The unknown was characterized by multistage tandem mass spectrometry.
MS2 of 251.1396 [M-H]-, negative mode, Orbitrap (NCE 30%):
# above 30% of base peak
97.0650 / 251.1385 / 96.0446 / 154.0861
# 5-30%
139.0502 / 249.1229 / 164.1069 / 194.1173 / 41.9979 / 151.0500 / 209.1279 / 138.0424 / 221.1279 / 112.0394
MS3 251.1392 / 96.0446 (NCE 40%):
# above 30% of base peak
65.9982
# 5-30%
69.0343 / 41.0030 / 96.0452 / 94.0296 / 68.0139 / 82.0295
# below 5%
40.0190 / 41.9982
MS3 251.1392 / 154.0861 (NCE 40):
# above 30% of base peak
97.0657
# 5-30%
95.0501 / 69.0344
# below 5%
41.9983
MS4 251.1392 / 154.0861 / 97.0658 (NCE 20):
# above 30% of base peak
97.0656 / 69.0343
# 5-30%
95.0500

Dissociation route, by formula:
C13H19N2O3-, minus C8H13NO2 gives C5H6NO-
C13H19N2O3-, minus C5H7NO gives C8H12NO2-, minus C2H3NO gives C6H9O-
Q: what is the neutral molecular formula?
C13H20N2O3
What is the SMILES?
Cc1noc(C)c1C(=O)NCC1(CO)CCCC1
